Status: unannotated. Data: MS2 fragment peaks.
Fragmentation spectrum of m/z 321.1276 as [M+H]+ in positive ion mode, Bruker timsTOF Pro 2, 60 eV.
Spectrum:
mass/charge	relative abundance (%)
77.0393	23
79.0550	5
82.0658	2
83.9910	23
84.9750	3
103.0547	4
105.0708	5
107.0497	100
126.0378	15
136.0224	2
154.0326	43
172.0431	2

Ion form [M+H]+; neutral M computed as 321.1276 - 1.0073 = 320.1203.
Formula: C16H20N2O3S, +2.7 ppm, RDBE 8 (one of 56 candidates at 10 ppm).
The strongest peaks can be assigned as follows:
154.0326 C7H8NOS+, loss of C9H13NO2
126.0378 C6H8NS+, loss of C10H13NO3
107.0497 C7H7O+, loss of C9H14N2O2S; hydroxybenzyl
105.0708 C8H9+, loss of C8H12N2O3S
83.9910 C3H2NS+, loss of C13H19NO3
79.0550 C6H7+, loss of C10H14N2O3S
77.0393 C6H5+, loss of C10H16N2O3S; phenyl
Substructures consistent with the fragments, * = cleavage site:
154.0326 *C(=O)c1csc(C(C)C)n1
126.0378 *c1csc(C(C)C)n1
107.0497 *Cc1ccc(O)cc1
83.9910 *c1csc(*)n1
Best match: CC(C)c1nc(C(=O)NC(CO)Cc2ccc(O)cc2)cs1 [C16H20N2O3S]
